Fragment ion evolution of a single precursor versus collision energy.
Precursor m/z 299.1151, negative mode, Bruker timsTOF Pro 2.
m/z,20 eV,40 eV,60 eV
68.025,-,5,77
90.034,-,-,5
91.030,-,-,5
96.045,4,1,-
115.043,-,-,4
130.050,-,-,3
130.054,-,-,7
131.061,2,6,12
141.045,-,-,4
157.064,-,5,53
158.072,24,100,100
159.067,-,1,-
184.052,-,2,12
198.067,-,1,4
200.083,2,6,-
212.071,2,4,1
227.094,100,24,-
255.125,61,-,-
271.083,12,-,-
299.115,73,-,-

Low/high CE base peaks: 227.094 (C12H11N4O-) / 158.072 (C9H8N3-).
{"adduct": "[M-H]-", "fragments": "271.083 C13H11N4O3-, 255.125 C14H15N4O-, 227.094 C12H11N4O-, 184.052 C10H6N3O-, 158.072 C9H8N3-, 68.025 C2H2N3-", "formula": "C15H16N4O3", "smiles": "Cc1cc(C(=O)NC2(C(=O)O)CCC2)ccc1-n1cncn1", "name": "1-[3-methyl-4-(1H-1,2,4-triazol-1-yl)benzamido]cyclobutane-1-carboxylic acid"}
